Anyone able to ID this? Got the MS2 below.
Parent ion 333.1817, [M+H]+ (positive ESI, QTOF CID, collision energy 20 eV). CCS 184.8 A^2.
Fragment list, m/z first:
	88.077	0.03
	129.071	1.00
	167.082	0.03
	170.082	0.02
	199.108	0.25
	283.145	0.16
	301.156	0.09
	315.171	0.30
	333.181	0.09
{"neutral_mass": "332.1736", "precursor_ion": "C18H25N2O4+", "fragments": "315.171 C18H23N2O3+; 199.108 C9H15N2O3+; 129.071 C10H9+", "neutral_losses": "H2O (water) to 315.171", "formula": "C18H24N2O4", "rdbe": "8", "groups": "amide, lactam, alcohol, methoxy, benzene ring", "smiles": "COCCN1CC(C(=O)NCC2(O)Cc3ccccc3C2)CC1=O"}
